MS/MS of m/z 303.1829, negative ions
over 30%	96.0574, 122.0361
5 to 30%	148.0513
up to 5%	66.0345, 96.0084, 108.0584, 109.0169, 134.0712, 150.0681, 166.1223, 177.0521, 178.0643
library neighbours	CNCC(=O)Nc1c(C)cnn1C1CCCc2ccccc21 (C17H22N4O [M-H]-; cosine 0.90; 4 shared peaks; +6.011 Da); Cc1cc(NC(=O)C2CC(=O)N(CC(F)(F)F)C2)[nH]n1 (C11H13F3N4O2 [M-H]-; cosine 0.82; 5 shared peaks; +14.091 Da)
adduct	[M-H]-
formula	C16H24N4O2
smiles	Cc1cc(NC(=O)C2CC(=O)N(C3CCCCCC3)C2)[nH]n1
instrument	Bruker timsTOF Pro 2
collision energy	60 eV
ccs	184.3
